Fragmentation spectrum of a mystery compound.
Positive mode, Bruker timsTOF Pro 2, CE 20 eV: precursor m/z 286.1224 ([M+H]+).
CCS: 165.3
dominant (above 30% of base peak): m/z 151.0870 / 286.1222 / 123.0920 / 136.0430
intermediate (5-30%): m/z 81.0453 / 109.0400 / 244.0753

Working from [M+H]+: M = 286.1224 - 1.0073 = 285.1151 Da.
Formula: C12H19N3O3S, +1.4 ppm, RDBE 5 (one of 29 candidates at 10 ppm).
Reading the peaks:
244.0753 C9H14N3O3S+, loss of propene (C3H6)
151.0870 C8H11N2O+, loss of C4H9NO2S
136.0430 C4H10NO2S+, loss of C8H10N2O
123.0920 C7H11N2+, loss of C5H9NO3S
109.0400 C5H5N2O+, loss of C7H15NO2S
81.0453 C4H5N2+, loss of C8H15NO3S
Substructures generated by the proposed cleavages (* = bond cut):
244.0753 *n1ccc(CC(=O)N2CC(S(C)(=O)=O)C2)n1
151.0870 *C(=O)Cc1ccn(C(C)C)n1
136.0430 *N1CC(S(C)(=O)=O)C1
123.0920 *Cc1ccn(C(C)C)n1
Spectrum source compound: CC(C)n1ccc(CC(=O)N2CC(S(C)(=O)=O)C2)n1, C12H19N3O3S.
